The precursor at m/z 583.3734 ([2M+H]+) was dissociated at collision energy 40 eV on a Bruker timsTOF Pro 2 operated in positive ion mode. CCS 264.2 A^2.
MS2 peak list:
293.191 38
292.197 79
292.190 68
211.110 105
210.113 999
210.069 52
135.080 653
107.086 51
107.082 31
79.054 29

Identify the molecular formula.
C17H25NO3
What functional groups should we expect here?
ester; amide
Structure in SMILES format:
O=C(CNC(=O)C1C2C3CCC(C3)C12)OC1CCCCC1
Name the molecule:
cyclohexyl 2-({tricyclo[3.2.1.0,2,4]octan-3-yl}formamido)acetate
